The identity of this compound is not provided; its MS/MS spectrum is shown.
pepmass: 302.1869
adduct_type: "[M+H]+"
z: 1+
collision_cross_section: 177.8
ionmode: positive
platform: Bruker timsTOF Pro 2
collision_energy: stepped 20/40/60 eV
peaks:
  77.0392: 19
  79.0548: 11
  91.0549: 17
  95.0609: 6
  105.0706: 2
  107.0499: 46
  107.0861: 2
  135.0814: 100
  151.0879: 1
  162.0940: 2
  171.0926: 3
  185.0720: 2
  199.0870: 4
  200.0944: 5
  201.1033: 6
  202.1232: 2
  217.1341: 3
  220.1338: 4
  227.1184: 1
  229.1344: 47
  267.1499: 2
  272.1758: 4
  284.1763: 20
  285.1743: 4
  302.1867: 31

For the [M+H]+ case the neutral comes to 302.1869 - 1.0073 = 301.1796 Da.
Formula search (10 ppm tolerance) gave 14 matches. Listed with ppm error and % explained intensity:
C17H23N3O2 +2.0 ppm, 97%
C15H28NO3P -3.5 ppm, 94%
C10H20FN9O +7.1 ppm, 97%
Fragment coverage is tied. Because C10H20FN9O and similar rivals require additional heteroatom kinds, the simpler C17H23N3O2 is chosen (+2.0 ppm; RDBE 8).
Assign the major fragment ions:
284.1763 C17H22N3O+, loss of water (H2O)
135.0814 C9H11O+, loss of C8H13N3O
107.0499 C7H7O+, loss of C10H17N3O
91.0549 C7H7+, loss of C10H17N3O2; benzyl/tropylium
77.0392 C6H5+, loss of C11H19N3O2; phenyl
In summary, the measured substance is CCOc1cccc(CNC2CCOC2c2ccnn2C)c1, of composition C17H23N3O2.
